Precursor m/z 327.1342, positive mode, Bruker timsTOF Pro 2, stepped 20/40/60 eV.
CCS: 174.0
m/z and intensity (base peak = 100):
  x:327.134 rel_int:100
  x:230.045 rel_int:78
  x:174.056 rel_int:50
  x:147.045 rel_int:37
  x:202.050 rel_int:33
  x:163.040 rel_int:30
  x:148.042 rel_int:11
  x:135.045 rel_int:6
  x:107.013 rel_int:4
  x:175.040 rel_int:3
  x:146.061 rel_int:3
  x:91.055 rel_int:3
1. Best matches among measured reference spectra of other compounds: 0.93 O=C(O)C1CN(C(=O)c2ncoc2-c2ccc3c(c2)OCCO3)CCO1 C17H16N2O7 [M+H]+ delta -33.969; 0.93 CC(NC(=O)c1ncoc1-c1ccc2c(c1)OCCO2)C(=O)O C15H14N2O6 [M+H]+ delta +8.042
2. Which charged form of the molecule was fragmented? [M+H]+
3. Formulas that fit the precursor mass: C18H18N2O4 (+0.8 ppm), C13H24FO6P (-7.8 ppm), C7H19F4N6O2P (+8.0 ppm); 56 CHNOPSFCl formulas within 10 ppm
4. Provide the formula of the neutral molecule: C18H18N2O4
5. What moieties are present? amide; benzene ring; piperidine; pyrrolidine
6. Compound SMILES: C1COc2cc(-c3ocnc3C(=O)N3CC4CCC3C4)ccc2O1
